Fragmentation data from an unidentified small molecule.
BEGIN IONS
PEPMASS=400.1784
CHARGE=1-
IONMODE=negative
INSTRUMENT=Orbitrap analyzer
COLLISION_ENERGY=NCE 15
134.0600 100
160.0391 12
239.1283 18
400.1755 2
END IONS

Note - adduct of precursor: [M-H]-
Precursor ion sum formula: C23H22N5O2-
Formula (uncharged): C23H23N5O2
How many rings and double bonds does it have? 15
Name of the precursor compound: 3-(3-ACETYLPHENYL)-1-{3-[6-(PYRROLIDIN-1-YL)PYRIDAZIN-3-YL]PHENYL}UREA
SMILES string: CC(=O)c1cccc(NC(=O)Nc2cccc(-c3ccc(N4CCCC4)nn3)c2)c1
